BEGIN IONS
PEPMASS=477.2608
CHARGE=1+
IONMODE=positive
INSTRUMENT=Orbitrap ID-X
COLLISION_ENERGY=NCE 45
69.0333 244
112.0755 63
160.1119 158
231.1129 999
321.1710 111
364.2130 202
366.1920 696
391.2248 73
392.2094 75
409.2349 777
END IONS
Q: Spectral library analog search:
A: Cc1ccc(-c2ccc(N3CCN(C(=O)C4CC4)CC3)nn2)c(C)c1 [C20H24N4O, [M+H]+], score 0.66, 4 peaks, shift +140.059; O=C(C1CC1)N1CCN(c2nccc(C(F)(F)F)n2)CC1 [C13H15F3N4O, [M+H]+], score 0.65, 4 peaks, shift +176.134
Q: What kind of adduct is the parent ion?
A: [M+H]+
Q: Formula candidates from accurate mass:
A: C26H32N6O3 (-0.1 ppm), C17H38ClFN6O6 (+2.1 ppm), C31H37FOS (-2.9 ppm), C21H42ClFO8 (-3.6 ppm), C20H42F2N2O4S2 (-4.0 ppm); 86 CHNOPSFCl formulas within 5 ppm
Q: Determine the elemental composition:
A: C26H32N6O3
Q: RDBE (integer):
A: 14
Q: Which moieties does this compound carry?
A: amide; aniline nitrogen; benzene ring; pyridine; piperidine; piperazine
Q: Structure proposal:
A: NC(=O)C1CCCN(c2ccc(C(=O)Nc3ccc(N4CCN(C(=O)C5CC5)CC4)nc3)cc2)C1
